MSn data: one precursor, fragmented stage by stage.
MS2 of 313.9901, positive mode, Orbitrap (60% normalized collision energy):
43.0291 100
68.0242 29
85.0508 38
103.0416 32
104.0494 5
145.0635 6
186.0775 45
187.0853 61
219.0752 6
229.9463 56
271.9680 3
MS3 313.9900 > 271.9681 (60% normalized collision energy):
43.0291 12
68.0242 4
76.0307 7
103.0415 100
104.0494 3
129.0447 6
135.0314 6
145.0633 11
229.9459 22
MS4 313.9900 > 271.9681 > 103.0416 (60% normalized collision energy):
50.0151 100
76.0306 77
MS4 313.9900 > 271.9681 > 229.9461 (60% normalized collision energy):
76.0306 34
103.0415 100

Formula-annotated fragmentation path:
C9H9IN5+ -(CH2N2)-> C8H7IN3+ -(CH2N2)-> C7H5IN+
Adduct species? [M+H]+
Assigned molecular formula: C9H8IN5
Can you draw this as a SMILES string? Nc1nc(N)nc(-c2ccc(I)cc2)n1
